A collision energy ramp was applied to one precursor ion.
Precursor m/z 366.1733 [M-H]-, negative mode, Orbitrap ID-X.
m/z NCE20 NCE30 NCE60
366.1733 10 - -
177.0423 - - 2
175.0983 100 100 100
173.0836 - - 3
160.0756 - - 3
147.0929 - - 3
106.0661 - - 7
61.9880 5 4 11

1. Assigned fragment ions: 175.0983 C9H11N4-
2. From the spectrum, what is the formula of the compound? C20H22FN5O
3. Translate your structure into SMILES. CC(C)c1nnc2ccc(NC(=O)NC3CC(c4cccc(F)c4)C3)cn12
4. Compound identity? 1-[3-(propan-2-yl)-[1,2,4]triazolo[4,3-a]pyridin-6-yl]-3-[(1r,3r)-3-(3-fluorophenyl)cyclobutyl]urea
